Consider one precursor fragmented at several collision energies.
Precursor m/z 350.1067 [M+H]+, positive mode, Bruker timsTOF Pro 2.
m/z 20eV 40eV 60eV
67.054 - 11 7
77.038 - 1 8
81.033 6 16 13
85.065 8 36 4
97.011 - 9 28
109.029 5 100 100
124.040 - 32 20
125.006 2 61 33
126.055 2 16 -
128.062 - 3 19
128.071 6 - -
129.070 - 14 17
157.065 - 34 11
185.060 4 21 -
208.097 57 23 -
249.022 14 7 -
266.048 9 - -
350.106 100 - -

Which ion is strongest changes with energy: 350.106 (C17H20NO5S+) at the low end, 109.029 (C6H5O2+) at the high end.
{"fragments": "249.022 C12H9O4S+, 208.097 C11H14NO3+, 126.055 C6H8NO2+, 125.006 C6H5OS+, 124.040 C6H6NO2+, 109.029 C6H5O2+, 97.011 C5H5S+, 85.065 C5H9O+", "formula": "C17H19NO5S", "smiles": "O=C(NCC1CCCO1)c1occc1CS(=O)(=O)c1ccccc1"}
